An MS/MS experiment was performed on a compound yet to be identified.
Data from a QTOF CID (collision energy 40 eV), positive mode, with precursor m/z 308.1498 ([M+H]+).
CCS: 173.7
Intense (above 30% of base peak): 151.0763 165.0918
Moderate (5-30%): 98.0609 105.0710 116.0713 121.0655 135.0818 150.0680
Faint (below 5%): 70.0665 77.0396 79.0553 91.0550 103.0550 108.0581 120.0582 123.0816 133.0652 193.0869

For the [M+H]+ case the neutral comes to 308.1498 - 1.0073 = 307.1425 Da.
10 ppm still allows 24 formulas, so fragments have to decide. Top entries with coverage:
C16H21NO5 +1.8 ppm, 100%
C10H22N5O4P +5.2 ppm, 98%
C14H18FN5O2 -6.3 ppm, 100%
C9H18FN7O4 +6.8 ppm, 98%
C15H22N3O2P -7.9 ppm, 100%
Rather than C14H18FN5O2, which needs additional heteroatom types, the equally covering C16H21NO5 is selected (+1.8 ppm, RDBE 7).
Product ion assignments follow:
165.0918 C10H13O2+, loss of C6H9NO3
151.0763 C9H11O2+, loss of C7H11NO3
116.0713 C5H10NO2+, loss of C11H12O3
105.0710 C8H9+, loss of C8H13NO5
98.0609 C5H8NO+, loss of C11H14O4
Which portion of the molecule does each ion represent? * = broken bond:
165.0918 *CCc1cc(OC)cc(OC)c1
151.0763 *Cc1cc(OC)cc(OC)c1
116.0713 *N1CCC(C(=O)O)C1
It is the C16H21NO5 compound drawn as COc1cc(CCC(=O)N2CCC(C(=O)O)C2)cc(OC)c1.
